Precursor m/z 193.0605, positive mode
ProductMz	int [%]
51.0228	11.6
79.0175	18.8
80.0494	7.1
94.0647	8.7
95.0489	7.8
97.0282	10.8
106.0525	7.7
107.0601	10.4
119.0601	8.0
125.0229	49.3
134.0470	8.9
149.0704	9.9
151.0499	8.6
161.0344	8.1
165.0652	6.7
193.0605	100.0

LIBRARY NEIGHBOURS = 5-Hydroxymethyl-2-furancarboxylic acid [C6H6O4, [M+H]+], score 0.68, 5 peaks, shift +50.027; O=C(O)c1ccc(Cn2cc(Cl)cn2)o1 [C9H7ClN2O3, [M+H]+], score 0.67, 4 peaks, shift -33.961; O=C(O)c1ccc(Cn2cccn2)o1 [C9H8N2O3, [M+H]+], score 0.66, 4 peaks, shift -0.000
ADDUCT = [M+H]+
CANDIDATE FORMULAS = C7H10F2N2S (-0.3 ppm), C9H8N2O3 (-1.4 ppm)
FORMULA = C9H8N2O3
PRECURSOR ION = C9H9N2O3+
FRAGMENTS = 161.0344 C8H5N2O2+, 151.0499 C7H7N2O2+, 149.0704 C8H9N2O+, 134.0470 C7H6N2O+, 107.0601 C6H7N2+
SMILES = Cn1c(=O)[nH]c2cc(C(=O)O)ccc21
INSTRUMENT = Orbitrap ID-X, MSn scans merged into one pseudo-MS2
COLLISION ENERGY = stepped or merged NCE 20/40/45/60
